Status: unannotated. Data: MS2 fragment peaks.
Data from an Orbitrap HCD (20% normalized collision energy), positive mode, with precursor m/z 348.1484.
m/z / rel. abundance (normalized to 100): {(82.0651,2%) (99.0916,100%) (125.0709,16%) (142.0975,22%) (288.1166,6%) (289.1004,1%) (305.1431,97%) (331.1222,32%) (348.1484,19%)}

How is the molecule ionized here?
[M+H]+
Q: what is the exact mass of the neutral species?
347.1416
Determine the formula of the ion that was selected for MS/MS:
C16H22N5O2S+
Formula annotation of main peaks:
331.1222 C16H19N4O2S+; 305.1431 C15H21N4OS+; 142.0975 C6H12N3O+; 125.0709 C6H9N2O+; 99.0916 C5H11N2+
What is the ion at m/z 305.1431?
C15H21N4OS+
Precursor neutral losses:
H3N (ammonia) to 331.1222; CHNO (isocyanic acid) to 305.1431
Suggest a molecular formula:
C16H21N5O2S
In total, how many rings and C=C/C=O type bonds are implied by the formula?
9
Key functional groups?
amide, tertiary amine, nitrile, urea, pyrrolidine, thiophene
Enter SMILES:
N#Cc1c(NC(=O)CN2CCC(NC(N)=O)C2)sc2c1CCCC2
Common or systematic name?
2-[3-(carbamoylamino)pyrrolidin-1-yl]-N-(3-cyano-4,5,6,7-tetrahydro-1-benzothiophen-2-yl)acetamide
